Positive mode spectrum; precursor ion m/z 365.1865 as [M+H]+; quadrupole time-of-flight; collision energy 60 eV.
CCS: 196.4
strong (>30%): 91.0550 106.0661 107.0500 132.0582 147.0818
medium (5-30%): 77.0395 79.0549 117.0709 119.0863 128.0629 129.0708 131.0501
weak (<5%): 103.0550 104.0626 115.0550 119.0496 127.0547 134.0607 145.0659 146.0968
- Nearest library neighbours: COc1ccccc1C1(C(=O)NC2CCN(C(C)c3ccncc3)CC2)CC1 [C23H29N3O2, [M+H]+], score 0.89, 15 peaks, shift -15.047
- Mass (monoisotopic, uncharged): 364.1787
- Write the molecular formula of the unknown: C22H24N2O3
- Which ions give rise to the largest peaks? 147.0818 C10H11O+, 107.0500 C7H7O+, 91.0550 C7H7+
- What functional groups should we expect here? amide; benzene ring
- Structure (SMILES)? C1CC1C(=O)Nc1ccc(CC(=O)NC2CCCOc3ccccc32)cc1
